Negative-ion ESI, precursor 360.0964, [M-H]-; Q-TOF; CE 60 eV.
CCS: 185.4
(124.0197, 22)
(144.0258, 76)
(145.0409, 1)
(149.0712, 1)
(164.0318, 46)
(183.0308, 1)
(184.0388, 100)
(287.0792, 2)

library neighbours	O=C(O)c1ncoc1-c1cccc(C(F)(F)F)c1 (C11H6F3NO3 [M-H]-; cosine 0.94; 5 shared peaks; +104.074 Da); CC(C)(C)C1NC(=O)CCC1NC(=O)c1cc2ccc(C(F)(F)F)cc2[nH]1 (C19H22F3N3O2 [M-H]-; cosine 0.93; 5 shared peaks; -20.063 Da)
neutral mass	361.1038
formula	C18H14F3N3O2
fragments	184.0388 C9H5F3N-; 164.0318 C9H4F2N-; 144.0258 C9H3FN-
smiles	O=C(Nc1cnc2c(c1)COCC2)c1cc2ccc(C(F)(F)F)cc2[nH]1
